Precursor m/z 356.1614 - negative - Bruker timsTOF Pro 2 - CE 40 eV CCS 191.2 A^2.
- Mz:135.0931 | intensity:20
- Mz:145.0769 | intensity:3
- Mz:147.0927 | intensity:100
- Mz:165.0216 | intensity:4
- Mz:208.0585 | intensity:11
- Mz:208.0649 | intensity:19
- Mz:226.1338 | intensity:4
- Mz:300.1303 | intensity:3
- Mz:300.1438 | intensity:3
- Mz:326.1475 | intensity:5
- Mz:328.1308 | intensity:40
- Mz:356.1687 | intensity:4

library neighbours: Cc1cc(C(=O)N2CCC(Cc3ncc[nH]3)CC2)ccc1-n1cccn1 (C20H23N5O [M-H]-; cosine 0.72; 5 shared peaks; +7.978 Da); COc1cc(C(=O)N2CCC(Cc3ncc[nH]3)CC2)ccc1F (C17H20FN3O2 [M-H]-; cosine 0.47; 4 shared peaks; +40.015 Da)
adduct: [M-H]-
formula: C19H23N3O4
fragments: 208.0585 C10H10NO4-, 147.0927 C9H11N2-, 135.0931 C8H11N2-
smiles: c1(CC2CCN(C(=O)c3cc(OC)c4c(c3)OCCO4)CC2)ncc[nH]1
name: 4-[(1H-imidazol-2-yl)methyl]-1-(8-methoxy-2,3-dihydro-1,4-benzodioxine-6-carbonyl)piperidine
